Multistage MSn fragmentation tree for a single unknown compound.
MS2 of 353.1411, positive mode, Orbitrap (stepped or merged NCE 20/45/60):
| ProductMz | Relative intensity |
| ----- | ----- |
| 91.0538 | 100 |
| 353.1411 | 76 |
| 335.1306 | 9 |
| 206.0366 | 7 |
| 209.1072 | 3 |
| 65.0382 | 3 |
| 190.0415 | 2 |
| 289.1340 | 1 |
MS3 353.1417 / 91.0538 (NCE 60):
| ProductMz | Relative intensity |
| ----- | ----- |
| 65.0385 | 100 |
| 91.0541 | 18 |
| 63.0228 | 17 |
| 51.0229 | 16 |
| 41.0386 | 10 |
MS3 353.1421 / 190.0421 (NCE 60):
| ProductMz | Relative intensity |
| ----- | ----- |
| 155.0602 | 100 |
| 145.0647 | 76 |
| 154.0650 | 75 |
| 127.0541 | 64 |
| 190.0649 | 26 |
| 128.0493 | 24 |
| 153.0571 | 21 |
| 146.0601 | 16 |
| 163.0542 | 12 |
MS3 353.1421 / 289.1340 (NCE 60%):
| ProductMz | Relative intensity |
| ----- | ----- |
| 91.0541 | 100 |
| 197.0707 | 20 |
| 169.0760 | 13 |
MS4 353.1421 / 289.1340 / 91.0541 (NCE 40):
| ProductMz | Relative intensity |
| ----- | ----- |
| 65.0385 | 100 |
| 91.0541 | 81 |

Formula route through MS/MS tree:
C21H22ClN2O+, minus C14H15ClN2O gives C7H7+
C21H22ClN2O+, minus C10H13NO gives C11H9ClN+
C21H22ClN2O+, minus C2H5Cl gives C19H17N2O+, minus C12H10N2O gives C7H7+
Q: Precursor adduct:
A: [M+H]+
Q: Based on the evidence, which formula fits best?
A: C21H21ClN2O
Q: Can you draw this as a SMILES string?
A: OC1(c2cc3ccccc3nc2Cl)CCN(Cc2ccccc2)CC1
